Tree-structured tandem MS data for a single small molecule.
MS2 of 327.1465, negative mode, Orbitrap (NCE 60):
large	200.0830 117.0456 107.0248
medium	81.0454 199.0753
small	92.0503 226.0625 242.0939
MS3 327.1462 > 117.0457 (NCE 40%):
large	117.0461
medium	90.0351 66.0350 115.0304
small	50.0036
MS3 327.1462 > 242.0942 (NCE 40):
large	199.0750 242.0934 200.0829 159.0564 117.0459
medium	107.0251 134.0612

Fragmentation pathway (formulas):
C17H19N4O3- -(C4H7NO)-> C13H12N3O2-
What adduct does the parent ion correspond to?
[M-H]-
Formula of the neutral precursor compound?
C17H20N4O3
Connectivity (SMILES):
Cc1cc(=O)nc(-c2ccc(NC(=O)CC3COCCN3)cc2)[nH]1
Name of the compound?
N-[4-(4-methyl-6-oxo-1,6-dihydropyrimidin-2-yl)phenyl]-2-(morpholin-3-yl)acetamide
